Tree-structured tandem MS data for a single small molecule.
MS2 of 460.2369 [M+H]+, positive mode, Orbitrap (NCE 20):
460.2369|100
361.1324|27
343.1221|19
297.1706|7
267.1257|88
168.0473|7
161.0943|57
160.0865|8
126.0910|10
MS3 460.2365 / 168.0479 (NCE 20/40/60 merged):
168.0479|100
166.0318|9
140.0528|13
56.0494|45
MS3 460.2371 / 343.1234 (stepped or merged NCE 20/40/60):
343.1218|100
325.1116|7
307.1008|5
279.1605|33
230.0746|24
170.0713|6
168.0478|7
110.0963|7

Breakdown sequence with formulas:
C23H34N5O3S+, minus C6H15NO gives C17H19N4O2S+
{"formula": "C23H33N5O3S", "smiles": "Cc1c(C(=O)N2CCC(C)CC2)c(S(=O)(=O)N2CCN(c3ccccn3)CC2)c(C)n1C", "name": "1-(PYRIDIN-2-YL)-4-{[1,2,5-TRIMETHYL-4-(4-METHYLPIPERIDINE-1-CARBONYL)-1H-PYRROL-3-YL]SULFONYL}PIPERAZINE"}
